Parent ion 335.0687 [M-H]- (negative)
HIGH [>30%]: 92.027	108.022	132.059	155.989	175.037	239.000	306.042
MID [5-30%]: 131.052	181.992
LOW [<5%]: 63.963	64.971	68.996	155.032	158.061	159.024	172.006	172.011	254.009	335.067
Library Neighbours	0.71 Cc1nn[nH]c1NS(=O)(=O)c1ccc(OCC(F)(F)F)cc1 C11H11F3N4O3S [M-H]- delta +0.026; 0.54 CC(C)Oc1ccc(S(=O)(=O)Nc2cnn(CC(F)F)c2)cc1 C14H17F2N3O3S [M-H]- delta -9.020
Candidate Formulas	C19H8N6O (+0.1 ppm), C13H15F3N2O3S (+1.3 ppm), C11H22Cl2O7 (+5.1 ppm), C10H22ClO8P (+5.6 ppm), C15H16ClF3O3 (+5.9 ppm); 105 CHNOPSFCl formulas within 10 ppm
Formula	C13H15F3N2O3S
Smiles	O=S(=O)(NC1C2CNCC21)c1ccc(OCC(F)(F)F)cc1
Instrument	Bruker timsTOF Pro 2
Collision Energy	40 eV
Ccs	176.0
